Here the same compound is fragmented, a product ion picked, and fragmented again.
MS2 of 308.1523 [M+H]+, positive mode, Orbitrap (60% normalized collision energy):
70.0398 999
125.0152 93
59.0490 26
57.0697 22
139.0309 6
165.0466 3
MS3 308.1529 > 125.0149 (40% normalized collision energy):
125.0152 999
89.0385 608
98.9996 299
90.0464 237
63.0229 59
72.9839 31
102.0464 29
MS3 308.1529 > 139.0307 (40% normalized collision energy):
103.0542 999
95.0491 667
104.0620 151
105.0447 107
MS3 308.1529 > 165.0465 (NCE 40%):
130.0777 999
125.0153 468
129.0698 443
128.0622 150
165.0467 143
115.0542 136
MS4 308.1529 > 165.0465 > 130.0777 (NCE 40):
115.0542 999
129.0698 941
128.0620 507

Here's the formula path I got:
C16H23ClN3O+ -(C9H17N3O)-> C7H6Cl+
C16H23ClN3O+ -(C8H15N3O)-> C8H8Cl+
C16H23ClN3O+ -(C6H13N3O)-> C10H10Cl+ -(Cl)-> C10H10+
Formula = C16H22ClN3O
Name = Tebuconazole
Smiles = CC(C)(C)C(O)(CCc1ccc(Cl)cc1)Cn1cncn1
